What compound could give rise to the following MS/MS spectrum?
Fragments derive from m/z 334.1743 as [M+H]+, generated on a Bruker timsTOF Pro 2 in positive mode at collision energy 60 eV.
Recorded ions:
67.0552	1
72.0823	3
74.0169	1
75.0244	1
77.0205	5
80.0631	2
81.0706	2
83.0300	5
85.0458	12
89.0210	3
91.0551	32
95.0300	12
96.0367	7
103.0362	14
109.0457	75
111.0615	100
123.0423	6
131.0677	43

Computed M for [M+H]+: 334.1743 - 1.0073 = 333.1670
Accurate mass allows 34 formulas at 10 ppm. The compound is C15H22F3N3O2 (+1.8 ppm, 5 rings plus double bonds).
Formulas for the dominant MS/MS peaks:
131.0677 C7H9F2+, loss of C8H14FN3O2
123.0423 C5H6F3+, loss of C10H17N3O2
103.0362 C5H5F2+, loss of C10H18FN3O2
89.0210 C4H3F2+, loss of C11H20FN3O2
85.0458 C5H6F+, loss of C10H17F2N3O2
77.0205 C3H3F2+, loss of C12H20FN3O2
Pretty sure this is Cc1noc(C(NC(=O)C2CCCC(C(F)(F)F)C2)C(C)C)n1 - formula checks out as C15H22F3N3O2.
